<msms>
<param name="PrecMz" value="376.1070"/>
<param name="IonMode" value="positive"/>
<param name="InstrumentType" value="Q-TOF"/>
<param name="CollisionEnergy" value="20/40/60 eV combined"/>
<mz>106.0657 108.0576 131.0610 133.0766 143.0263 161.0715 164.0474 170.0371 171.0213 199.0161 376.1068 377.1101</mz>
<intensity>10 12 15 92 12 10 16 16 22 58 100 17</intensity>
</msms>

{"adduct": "[M+H]+", "candidate_formulas": "C18H18ClN3O4 (+3.0 ppm), C12H19ClN7O3P (+5.8 ppm), C12H23ClFN3O5S (-9.0 ppm); 123 CHNOPSFCl formulas within 10 ppm", "formula": "C18H18ClN3O4", "groups": "carboxylic acid; amide; methoxy; benzene ring; pyrimidine; aryl chloride", "smiles": "COc1ccc(C(NC(=O)C2CCc3ncncc3C2)C(=O)O)cc1Cl"}
